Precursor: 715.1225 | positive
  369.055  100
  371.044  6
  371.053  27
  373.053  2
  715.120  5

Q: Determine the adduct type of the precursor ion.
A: [2M+Na]+
Q: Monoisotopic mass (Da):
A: 346.0655
Q: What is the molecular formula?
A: C16H15ClN4OS
Q: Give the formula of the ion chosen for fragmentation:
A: C32H30Cl2N8NaO2S2+
Q: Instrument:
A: Bruker timsTOF Pro 2
Q: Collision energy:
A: 20 eV
Q: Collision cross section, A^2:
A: 240.3
